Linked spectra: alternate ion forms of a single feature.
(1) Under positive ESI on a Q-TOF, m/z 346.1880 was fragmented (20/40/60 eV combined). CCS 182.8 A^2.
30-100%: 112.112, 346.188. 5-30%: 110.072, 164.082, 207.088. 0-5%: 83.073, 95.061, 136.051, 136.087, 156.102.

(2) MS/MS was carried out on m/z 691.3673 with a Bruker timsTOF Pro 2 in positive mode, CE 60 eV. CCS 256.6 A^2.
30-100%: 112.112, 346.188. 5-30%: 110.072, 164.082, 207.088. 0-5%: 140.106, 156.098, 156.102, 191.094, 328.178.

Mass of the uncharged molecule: 345.1807 from 346.1880 as [M+H]+; 345.1800 from 691.3673 as [2M+H]+.
- Neutral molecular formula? C17H23N5O3
- Write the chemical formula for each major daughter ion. from the [M+H]+ precursor, 207.088 C9H11N4O2+; 164.082 C8H10N3O+; 156.102 C8H14NO2+; 112.112 C7H14N+; 110.072 C5H8N3+
- Putative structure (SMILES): CCCC12CCCN1C(=O)N(C1CCN(c3cnn(C)c3)C1=O)C2=O
- Identify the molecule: 2-[1-(1-methyl-1H-pyrazol-4-yl)-2-oxopyrrolidin-3-yl]-7a-propyl-hexahydro-1H-pyrrolo[1,2-c]imidazole-1,3-dione
